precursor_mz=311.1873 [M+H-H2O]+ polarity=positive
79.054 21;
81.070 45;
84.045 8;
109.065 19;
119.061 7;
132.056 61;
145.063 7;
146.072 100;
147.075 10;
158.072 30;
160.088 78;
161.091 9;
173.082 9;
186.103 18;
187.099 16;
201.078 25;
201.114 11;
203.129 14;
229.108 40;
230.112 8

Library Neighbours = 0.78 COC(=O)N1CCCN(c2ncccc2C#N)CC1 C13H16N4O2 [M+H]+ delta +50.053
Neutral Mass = 328.1899
Candidate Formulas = C9H26FN8O2P (+1.7 ppm), C18H24N4O2 (+2.0 ppm), C14H29FO7 (+2.6 ppm); 29 CHNOPSFCl formulas within 10 ppm
Formula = C18H24N4O2
Smiles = CC(O)(CC(=O)N1CCCN(c2ncccc2C#N)CC1)C1CC1
Instrument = Bruker timsTOF Pro 2
Collision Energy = 40 eV
Ccs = 170.2
